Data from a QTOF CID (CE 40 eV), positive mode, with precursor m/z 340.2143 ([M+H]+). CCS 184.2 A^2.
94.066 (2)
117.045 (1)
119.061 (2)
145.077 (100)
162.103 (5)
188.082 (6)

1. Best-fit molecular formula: C19H25N5O
2. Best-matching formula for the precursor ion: C19H26N5O+
3. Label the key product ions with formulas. 188.082 C10H10N3O+; 162.103 C9H12N3+; 145.077 C9H9N2+
4. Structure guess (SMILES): Cc1cccc2nc(CNC(=O)NC(C)CCc3cccn3C)cn12
